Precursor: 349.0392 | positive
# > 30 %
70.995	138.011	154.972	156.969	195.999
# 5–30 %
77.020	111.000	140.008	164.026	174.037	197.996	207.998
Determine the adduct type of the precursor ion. [M+H]+. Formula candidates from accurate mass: C14H12ClF3N2OS (+2.4 ppm), C15H5FN8S (-6.5 ppm), C17H8F4N2S (-7.2 ppm); 137 CHNOPSFCl formulas within 10 ppm. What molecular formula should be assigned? C14H12ClF3N2OS. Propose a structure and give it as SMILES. O=C(CCC(F)(F)F)NCc1cnc(-c2ccc(Cl)cc2)s1. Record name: N-{[2-(4-chlorophenyl)-1,3-thiazol-5-yl]methyl}-4,4,4-trifluorobutanamide. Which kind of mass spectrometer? Bruker timsTOF Pro 2. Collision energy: 60 eV. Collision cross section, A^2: 175.6.
